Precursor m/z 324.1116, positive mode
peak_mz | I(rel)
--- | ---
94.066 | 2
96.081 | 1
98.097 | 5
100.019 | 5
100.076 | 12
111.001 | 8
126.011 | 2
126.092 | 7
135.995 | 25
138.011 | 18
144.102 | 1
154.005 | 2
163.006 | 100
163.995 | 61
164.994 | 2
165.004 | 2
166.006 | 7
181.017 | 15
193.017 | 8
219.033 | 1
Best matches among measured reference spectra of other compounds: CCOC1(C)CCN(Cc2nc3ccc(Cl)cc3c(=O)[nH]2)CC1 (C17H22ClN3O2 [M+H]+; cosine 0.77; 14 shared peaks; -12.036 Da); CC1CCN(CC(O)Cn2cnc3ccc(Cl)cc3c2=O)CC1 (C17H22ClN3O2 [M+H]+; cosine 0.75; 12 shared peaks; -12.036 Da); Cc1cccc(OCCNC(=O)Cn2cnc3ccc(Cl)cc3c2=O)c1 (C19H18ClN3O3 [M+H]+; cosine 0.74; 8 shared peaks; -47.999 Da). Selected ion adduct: [M+H]+. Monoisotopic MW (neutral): 323.1037. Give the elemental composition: C15H18ClN3O3. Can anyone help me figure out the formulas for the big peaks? 181.017 C8H6ClN2O+, 163.006 C8H4ClN2+, 100.076 C5H10NO+. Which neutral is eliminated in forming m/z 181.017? C7H13NO2. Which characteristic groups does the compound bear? alcohol; tertiary amine; benzene ring; morpholine; pyrimidine; aryl chloride. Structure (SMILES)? O=c1c2cc(Cl)ccc2ncn1CC(O)CN1CCOCC1. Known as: 6-chloro-3-[2-hydroxy-3-(morpholin-4-yl)propyl]-3,4-dihydroquinazolin-4-one. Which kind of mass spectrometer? Bruker timsTOF Pro 2. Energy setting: 60 eV. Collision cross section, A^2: 171.2.
